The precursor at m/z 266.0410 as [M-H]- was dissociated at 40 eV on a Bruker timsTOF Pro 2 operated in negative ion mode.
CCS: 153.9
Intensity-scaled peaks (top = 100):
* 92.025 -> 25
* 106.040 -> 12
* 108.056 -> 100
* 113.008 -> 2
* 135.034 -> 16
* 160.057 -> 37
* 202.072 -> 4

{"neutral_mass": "267.0478", "precursor_ion": "C11H9FN3O2S-", "fragments": "108.056 C5H6N3-, 106.040 C5H4N3-, 92.025 C4H2N3-", "formula": "C11H10FN3O2S", "rdbe": "8", "groups": "sulfonamide; benzene ring; pyrimidine; aryl fluoride", "smiles": "Cc1ccnc(NS(=O)(=O)c2cccc(F)c2)n1"}
